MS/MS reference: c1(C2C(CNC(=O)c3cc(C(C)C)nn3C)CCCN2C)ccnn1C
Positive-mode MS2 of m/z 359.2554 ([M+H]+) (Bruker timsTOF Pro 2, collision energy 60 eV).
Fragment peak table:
MAJOR [> 30 %] | 151.0871 [C8H11N2O+] 110.0967 [C7H12N+]
MODERATE [5–30 %] | 95.0607 [C5H7N2+] 136.0635 149.1078 [C9H13N2+] 81.0449 [C4H5N2+] 94.0654 [C6H8N+] 96.0809 [C6H10N+] 83.0606 [C4H7N2+] 82.0652 [C5H8N+] 97.0892 [C6H11N+]
MINOR [≤ 5 %] | 135.0923 [C8H11N2+] 133.0765 [C8H9N2+] 95.0730 [C6H9N+] 119.0604 [C7H7N2+] 80.0496 [C5H6N+] 106.0652 [C7H8N+] 121.0759 [C7H9N2+] 79.0546 [C6H7+]
Ion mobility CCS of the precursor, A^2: 197.7
